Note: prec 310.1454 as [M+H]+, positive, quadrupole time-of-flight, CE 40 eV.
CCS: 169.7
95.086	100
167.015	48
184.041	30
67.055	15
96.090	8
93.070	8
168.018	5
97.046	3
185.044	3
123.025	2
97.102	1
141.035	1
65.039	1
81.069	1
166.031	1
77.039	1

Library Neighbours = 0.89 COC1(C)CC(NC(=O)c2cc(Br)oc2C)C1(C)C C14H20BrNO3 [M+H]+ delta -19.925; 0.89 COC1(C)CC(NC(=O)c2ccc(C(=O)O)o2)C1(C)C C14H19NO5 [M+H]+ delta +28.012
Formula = C16H20FNO4
Fragments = 184.041 C8H7FNO3+; 167.015 C8H4FO3+; 95.086 C7H11+; 93.070 C7H9+; 67.055 C5H7+
Smiles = COCC1(NC(=O)c2ccc(C(=O)O)cc2F)CCCCC1
